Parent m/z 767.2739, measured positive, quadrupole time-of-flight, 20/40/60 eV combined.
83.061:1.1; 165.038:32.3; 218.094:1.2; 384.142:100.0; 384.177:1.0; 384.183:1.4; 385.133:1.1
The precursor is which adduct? [2M+H]+. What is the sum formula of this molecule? C17H25N3O3S2. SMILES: CSCc1cccc(C(=O)N2CCN(S(=O)(=O)N3CCCC3)CC2)c1.
